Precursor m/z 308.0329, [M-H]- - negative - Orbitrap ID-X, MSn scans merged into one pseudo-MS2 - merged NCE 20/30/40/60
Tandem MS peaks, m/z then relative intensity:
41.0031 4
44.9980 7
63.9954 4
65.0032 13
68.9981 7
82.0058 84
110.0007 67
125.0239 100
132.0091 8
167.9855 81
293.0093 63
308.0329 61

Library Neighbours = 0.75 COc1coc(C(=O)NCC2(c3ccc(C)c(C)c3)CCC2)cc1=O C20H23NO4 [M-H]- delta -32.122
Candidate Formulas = C14H12ClNO5 (-0.7 ppm), C15H13ClFNOS (+3.7 ppm), C21H5F2N (+3.8 ppm); 32 CHNOPSFCl formulas within 5 ppm
Formula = C14H12ClNO5
Precursor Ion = C14H11ClNO5-
Fragments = 293.0093 C13H8ClNO5-; 167.9855 C7H3ClNO2-; 125.0239 C6H5O3-
Rdbe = 9
Groups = amide, methoxy, benzene ring, aryl chloride
Smiles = c1oc(C(=O)Nc2ccc(OC)c(Cl)c2)cc(=O)c1OC
